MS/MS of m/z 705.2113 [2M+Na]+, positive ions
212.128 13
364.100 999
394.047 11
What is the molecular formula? C14H14F3N5O2
Which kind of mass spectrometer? Bruker timsTOF Pro 2
Which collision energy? 40 eV
Collision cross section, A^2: 246.0
